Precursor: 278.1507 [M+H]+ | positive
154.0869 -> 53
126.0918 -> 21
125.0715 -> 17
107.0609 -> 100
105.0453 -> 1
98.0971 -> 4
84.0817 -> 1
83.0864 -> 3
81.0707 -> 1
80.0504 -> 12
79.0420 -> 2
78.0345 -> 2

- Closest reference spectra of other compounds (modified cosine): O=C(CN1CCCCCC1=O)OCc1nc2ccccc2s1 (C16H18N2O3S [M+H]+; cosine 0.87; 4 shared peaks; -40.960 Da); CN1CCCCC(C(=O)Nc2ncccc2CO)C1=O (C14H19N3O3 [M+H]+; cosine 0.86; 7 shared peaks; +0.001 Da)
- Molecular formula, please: C14H19N3O3
- Peak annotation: 154.0869 C8H12NO2+, 126.0918 C7H12NO+, 125.0715 C6H9N2O+, 107.0609 C6H7N2+, 80.0504 C5H6N+
- What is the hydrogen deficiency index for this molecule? 7
- Structure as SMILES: O=C(CC1CCCCNC1=O)Nc1cnccc1CO
- Instrument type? Bruker timsTOF Pro 2
- CE: 40 eV
- CCS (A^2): 165.7
